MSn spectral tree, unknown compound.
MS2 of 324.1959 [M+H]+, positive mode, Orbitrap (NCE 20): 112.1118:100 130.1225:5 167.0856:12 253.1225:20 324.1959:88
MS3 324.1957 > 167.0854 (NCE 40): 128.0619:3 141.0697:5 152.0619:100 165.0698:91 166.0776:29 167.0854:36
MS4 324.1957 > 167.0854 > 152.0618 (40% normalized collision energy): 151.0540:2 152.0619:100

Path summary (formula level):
C21H26NO2+ -(C8H15NO2)-> C13H11+ -(CH3)-> C12H8+
Formula	C21H25NO2
Smiles	CC(CN1CCCC1)OC(=O)C(c1ccccc1)c1ccccc1
